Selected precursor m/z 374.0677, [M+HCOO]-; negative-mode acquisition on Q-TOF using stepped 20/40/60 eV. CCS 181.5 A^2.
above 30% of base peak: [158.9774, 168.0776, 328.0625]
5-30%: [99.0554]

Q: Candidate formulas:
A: C14H17Cl2N3O2 (-0.9 ppm), C9H13F6NO5 (-0.9 ppm), C10H20NO7PS (-0.9 ppm), C12H15F4NO3S (-4.2 ppm), C20H12ClN3 (-7.5 ppm); 79 CHNOPSFCl formulas within 10 ppm
Q: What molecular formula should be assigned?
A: C14H17Cl2N3O2
Q: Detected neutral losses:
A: CH2O2 (formic acid from the adduct) to 328.0625
Q: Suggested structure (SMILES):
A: CC(Cc1ccc(Cl)cc1Cl)NC(=O)N1CCNC(=O)C1
